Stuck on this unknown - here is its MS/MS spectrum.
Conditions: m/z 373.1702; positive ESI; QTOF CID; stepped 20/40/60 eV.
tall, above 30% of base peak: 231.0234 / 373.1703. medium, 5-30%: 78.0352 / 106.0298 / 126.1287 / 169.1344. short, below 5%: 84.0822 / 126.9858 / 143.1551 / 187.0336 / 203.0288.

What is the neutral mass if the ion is [M+H]+? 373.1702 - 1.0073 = 372.1629 Da.
Formula: C19H24N4O2S, +2.5 ppm, RDBE 10 (one of 82 candidates at 10 ppm).
Assign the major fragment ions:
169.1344 C9H17N2O+, loss of C10H8N2OS
126.1287 C8H16N+, loss of C11H9N3O2S
106.0298 C6H4NO+, loss of C13H21N3OS
84.0822 C5H10N+, loss of C14H15N3O2S; tetrahydropyridinium (piperidine type)
78.0352 C5H4N+, loss of C14H21N3O2S
Fragmentation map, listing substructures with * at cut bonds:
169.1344 *C(=O)NC1CCN(C(C)C)CC1
126.1287 *C1CCN(C(C)C)CC1
106.0298 *C(=O)c1ccncc1
78.0352 *c1ccncc1
Verdict: CC(C)N1CCC(NC(=O)c2sccc2NC(=O)c2ccncc2)CC1 (formula C19H24N4O2S).
